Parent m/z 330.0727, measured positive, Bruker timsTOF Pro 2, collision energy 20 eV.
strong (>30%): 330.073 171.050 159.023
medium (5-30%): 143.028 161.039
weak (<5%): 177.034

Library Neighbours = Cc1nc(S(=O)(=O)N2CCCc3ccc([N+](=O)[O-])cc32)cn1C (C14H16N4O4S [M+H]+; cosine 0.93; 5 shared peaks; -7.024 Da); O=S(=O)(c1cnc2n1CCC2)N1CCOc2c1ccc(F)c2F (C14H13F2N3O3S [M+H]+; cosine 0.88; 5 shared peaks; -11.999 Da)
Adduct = [M+H]+
Formula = C13H13F2N3O3S
Precursor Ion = C13H14F2N3O3S+
Fragments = 143.028 C5H7N2OS+
Smiles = Cc1nc(S(=O)(=O)N2CCOc3c(F)ccc(F)c32)cn1C
